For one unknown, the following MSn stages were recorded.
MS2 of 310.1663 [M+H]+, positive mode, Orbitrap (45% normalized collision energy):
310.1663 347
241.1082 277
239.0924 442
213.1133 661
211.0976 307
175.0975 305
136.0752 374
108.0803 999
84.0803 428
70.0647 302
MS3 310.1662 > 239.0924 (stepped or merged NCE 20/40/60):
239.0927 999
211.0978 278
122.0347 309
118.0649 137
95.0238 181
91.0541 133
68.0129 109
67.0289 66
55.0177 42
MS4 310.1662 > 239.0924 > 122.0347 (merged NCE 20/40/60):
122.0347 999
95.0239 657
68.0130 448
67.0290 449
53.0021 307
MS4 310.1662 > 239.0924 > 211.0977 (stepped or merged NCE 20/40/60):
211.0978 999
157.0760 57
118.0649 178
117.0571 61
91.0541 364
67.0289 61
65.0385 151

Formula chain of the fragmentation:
C17H20N5O+ -(C4H9N)-> C13H11N4O+ -(CO)-> C12H11N4+
{"formula": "C17H19N5O", "smiles": "Cc1cccc(-c2nc3nc(CN4CCCC4)cc(=O)n3[nH]2)c1", "name": "2-(3-METHYLPHENYL)-5-[(PYRROLIDIN-1-YL)METHYL]-4H,7H-[1,2,4]TRIAZOLO[1,5-A]PYRIMIDIN-7-ONE"}
